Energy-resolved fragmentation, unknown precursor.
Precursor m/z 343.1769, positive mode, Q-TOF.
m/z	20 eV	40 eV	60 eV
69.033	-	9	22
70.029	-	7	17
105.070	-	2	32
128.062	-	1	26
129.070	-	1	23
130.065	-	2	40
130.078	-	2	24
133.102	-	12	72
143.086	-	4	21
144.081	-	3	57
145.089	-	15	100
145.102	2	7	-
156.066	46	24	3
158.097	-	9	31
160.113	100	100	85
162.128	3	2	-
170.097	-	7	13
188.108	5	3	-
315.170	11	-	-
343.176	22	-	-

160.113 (C11H14N+) is most intense at low collision energy but is overtaken by 145.089 (C10H11N+) at high collision energy.
Question: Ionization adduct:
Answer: [M+H]+
Question: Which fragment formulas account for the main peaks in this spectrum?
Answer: 170.097 C12H12N+, 160.113 C11H14N+, 158.097 C11H12N+, 145.089 C10H11N+, 144.081 C10H10N+, 143.086 C11H11+, 133.102 C10H13+, 130.078 C10H10+
Question: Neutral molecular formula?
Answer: C18H22N4O3
Question: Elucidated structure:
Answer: c1(C(=O)N2CCc3c(C)cc(C)cc3C2)cn(C2COCC2O)nn1
